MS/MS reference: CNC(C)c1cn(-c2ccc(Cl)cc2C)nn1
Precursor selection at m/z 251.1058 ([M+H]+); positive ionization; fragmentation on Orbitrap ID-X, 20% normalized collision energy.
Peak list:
152.0262 / 22; 156.0808 / 24; 157.0885 / 414; 192.0574 / 999; 220.0638 / 77 <C11H11ClN3+>
